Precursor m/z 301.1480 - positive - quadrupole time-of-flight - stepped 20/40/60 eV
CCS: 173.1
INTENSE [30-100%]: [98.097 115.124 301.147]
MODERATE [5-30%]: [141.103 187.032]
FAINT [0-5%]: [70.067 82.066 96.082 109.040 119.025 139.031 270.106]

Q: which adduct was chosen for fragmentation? [M+H]+. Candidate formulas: C10H19F3N4O3 (-0.7 ppm), C13H18F2N4O2 (+3.1 ppm), C10H22F2N4O2S (-8.1 ppm); 29 CHNOPSFCl formulas within 10 ppm. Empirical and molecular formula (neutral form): C13H18F2N4O2. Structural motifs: tertiary amine, urea, pyridine, piperidine. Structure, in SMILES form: CN1CCC(NC(=O)Nc2ccc(OC(F)F)nc2)CC1.
